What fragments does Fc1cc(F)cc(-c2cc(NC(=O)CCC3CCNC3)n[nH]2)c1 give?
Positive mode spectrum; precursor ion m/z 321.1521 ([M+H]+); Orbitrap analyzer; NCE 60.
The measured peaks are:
67.0416=0.03 80.0494=0.04 82.0650=1.00 126.0912=0.07 196.0681=0.13
